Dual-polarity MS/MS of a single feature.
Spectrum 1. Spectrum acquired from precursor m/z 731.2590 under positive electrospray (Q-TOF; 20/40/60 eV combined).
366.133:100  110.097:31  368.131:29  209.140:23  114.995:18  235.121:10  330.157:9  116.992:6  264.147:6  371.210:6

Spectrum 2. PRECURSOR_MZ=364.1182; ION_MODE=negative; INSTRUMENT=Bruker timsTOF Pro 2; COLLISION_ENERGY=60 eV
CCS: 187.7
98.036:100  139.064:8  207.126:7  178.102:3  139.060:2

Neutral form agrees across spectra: 365.1259 from 731.2590 as [2M+H]+; 365.1255 from 364.1182 as [M-H]-.
formula	C16H20ClN5O3
fragments	from the [2M+H]+ precursor, 366.133 C16H21ClN5O3+, 209.140 C10H17N4O+, 114.995 C5H4ClO+, 110.097 C7H12N+
smiles	Cn1c(C2C(C3CC3)CCN2C(=O)NCc2ccc(Cl)o2)n[nH]c1=O
